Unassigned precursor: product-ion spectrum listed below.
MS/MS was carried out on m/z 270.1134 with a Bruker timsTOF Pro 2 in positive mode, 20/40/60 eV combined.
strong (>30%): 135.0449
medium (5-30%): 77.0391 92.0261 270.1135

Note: [M+H]+ assumed; M = 270.1134 - 1.0073 = 269.1061 Da.
10 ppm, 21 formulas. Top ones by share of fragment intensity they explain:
C13H16FNO4 -0.8 ppm, 100%
C9H15N7OS +0.9 ppm, 100%
C16H15NO3 +3.5 ppm, 100%
C11H16ClN5O +6.6 ppm, 100%
Parsimony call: C16H15NO3 (+3.5 ppm, RDBE 10) beats C13H16FNO4, which covers the fragments equally but needs more heteroatom kinds.
Fragment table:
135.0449 C8H7O2+, loss of C8H9NO; methylenedioxybenzyl or methoxybenzoyl
92.0261 C6H4O+, loss of C10H12NO2
77.0391 C6H5+, loss of C10H11NO3; phenyl
Fragment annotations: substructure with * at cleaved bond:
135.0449 *C(=O)c1ccccc1OC
All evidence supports C16H15NO3 with the connectivity COc1ccccc1C(=O)N1CCOc2ccccc21.
